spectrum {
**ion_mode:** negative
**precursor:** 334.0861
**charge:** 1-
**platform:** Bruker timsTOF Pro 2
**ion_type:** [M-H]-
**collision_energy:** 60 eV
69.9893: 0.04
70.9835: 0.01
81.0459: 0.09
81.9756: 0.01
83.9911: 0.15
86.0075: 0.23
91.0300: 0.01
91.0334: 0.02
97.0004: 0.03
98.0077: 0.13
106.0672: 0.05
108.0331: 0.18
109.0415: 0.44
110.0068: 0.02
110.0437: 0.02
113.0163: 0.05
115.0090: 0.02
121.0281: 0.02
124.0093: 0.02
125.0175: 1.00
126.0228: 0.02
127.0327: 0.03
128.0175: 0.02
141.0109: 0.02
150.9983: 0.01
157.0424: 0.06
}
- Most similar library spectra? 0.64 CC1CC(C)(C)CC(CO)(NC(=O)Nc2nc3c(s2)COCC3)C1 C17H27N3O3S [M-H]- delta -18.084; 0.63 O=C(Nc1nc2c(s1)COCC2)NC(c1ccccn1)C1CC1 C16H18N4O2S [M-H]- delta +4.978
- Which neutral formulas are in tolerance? C13H19FNO6P (-0.1 ppm), C11H21F3NO3PS (+0.6 ppm), C15H17N3O4S (-1.8 ppm), C13H22NO5PS (-6.7 ppm), C14H22ClNO4S (-7.3 ppm); 76 CHNOPSFCl formulas within 10 ppm
- Best-fit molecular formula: C15H17N3O4S
- Label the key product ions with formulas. 125.0175 C5H5N2S-; 86.0075 C3H4NS-; 83.9911 C3H2NS-
- What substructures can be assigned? carboxylic acid, methoxy, urea, benzene ring, thiazole
- Structure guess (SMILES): c1cc(CNC(=O)NCc2csc(COC)n2)ccc1C(=O)O
